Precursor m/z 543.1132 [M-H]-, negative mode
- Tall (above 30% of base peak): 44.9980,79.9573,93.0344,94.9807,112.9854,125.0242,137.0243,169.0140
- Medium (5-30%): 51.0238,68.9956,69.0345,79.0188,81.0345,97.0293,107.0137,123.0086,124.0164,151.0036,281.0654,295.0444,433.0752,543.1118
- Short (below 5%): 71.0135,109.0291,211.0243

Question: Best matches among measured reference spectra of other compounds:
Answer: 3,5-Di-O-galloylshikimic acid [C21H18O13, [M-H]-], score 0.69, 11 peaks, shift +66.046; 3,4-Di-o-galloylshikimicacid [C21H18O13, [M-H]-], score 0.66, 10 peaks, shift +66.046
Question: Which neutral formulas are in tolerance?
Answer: C18H28N2O15S (-1.0 ppm), C26H24O13 (-2.2 ppm), C24H17F5N8S (-2.3 ppm), C28H22Cl2N6O2 (+4.3 ppm), C21H15F3N10O5 (+4.7 ppm); 353 CHNOPSFCl formulas within 5 ppm
Question: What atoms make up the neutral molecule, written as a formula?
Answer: C26H24O13
Question: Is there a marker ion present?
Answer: 169.0140 = gallate
Question: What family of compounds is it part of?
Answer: Organic oxygen compounds > Organooxygen compounds > Carbohydrates and carbohydrate conjugates
Question: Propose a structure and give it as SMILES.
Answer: O=C(OCC1OC(Oc2ccc(O)cc2)C(OC(=O)c2cc(O)c(O)c(O)c2)C(O)C1O)c1ccc(O)cc1
Question: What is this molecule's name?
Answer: hyemaloside B
Question: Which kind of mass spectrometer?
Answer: Orbitrap ID-X, MSn scans merged into one pseudo-MS2
Question: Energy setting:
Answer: NCE 20/30/40/60 merged
